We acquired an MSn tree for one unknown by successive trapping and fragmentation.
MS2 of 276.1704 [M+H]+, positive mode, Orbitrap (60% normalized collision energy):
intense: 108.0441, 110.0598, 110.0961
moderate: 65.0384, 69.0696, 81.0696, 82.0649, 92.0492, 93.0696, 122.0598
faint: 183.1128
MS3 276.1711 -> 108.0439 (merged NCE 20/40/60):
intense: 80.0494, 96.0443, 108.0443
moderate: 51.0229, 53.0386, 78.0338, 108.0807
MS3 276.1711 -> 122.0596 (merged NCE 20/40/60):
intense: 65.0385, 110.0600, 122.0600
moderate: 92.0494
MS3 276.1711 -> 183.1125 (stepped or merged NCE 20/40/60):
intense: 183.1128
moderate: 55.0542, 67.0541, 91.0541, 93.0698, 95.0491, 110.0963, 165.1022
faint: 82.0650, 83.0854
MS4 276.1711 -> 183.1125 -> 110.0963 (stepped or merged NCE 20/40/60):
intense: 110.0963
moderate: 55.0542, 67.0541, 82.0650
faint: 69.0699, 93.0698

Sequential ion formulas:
C15H22N3O2+ -(C9H16N2O)-> C6H6NO+
C15H22N3O2+ -(C8H14N2O)-> C7H8NO+
C15H22N3O2+ -(C6H7N)-> C9H15N2O2+ -(C2H3NO2)-> C7H12N+
Formula	C15H21N3O2
Smiles	O=C(COCc1ccccn1)NC12CCCC1NCC2
